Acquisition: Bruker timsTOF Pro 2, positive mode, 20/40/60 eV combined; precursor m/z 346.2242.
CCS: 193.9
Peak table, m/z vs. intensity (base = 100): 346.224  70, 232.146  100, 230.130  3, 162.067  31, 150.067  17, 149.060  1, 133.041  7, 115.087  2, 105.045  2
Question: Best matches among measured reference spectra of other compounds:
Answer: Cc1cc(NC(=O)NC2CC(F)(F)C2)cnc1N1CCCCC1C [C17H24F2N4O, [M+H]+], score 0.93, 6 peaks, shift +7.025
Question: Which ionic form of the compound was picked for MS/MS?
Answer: [M+H]+
Question: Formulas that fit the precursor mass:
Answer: C18H27N5O2 (+1.3 ppm), C13H30F3N5S (-1.4 ppm), C13H27F4N5O (+5.1 ppm), C15H28F5N3 (-9.9 ppm); 19 CHNOPSFCl formulas within 10 ppm
Question: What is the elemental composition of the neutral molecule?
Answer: C18H27N5O2
Question: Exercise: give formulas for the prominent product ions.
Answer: 232.146 C13H18N3O+; 230.130 C13H16N3O+; 162.067 C8H8N3O+; 150.067 C7H8N3O+; 133.041 C7H5N2O+
Question: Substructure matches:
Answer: amide, urea, pyridine, piperidine
Question: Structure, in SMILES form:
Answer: C1C(NC(C)=O)CN1C(=O)Nc1cnc(N2CCCCC2C)c(C)c1
